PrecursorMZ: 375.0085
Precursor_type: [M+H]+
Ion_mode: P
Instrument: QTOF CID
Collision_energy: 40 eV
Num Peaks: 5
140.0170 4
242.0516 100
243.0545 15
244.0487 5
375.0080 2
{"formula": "C14H9F3N2O3S2", "fragments": "242.0516 C13H10N2OS+", "groups": "sulfone, benzene ring, thiophene, pyrimidine, trifluoromethyl", "smiles": "O=S(=O)(c1ccc(Oc2ncnc3c(C)csc23)cc1)C(F)(F)F"}
